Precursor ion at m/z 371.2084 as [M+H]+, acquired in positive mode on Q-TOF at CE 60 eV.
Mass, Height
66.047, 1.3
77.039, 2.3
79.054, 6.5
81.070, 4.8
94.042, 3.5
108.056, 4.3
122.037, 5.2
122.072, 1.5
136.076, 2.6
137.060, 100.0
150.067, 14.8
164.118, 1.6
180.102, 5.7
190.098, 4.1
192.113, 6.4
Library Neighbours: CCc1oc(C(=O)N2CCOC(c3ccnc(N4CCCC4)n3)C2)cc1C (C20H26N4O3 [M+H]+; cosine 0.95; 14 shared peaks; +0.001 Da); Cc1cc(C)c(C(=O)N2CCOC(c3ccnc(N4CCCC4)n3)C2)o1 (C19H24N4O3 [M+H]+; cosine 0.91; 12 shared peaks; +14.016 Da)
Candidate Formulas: C13H32ClN6O2P (-0.4 ppm), C20H26N4O3 (+1.7 ppm), C20H29ClF2N2 (+6.5 ppm), C13H31FN6OS2 (+7.1 ppm), C20H31FO3S (+9.0 ppm); 57 CHNOPSFCl formulas within 10 ppm
Formula: C20H26N4O3
Smiles: CCc1cc(C)c(C(=O)N2CCOC(c3ccnc(N4CCCC4)n3)C2)o1
